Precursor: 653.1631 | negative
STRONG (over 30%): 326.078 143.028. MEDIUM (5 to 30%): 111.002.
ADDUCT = [2M-H]-
FORMULA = C14H15F2N3O2S
RDBE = 8
SMILES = c1(F)cc(CCNC(=O)Nc2nc(COC)cs2)ccc1F
INSTRUMENT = Bruker timsTOF Pro 2
COLLISION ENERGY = 20/40/60 eV combined
CCS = 241.0
